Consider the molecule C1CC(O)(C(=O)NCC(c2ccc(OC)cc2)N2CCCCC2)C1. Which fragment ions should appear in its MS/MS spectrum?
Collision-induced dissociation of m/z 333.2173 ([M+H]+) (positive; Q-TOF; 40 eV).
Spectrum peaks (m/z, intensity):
strong (>30%): 150.0916
medium (5-30%): 121.0649 118.0651 86.0965
weak (<5%): 135.0680
CCS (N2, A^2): 183.7
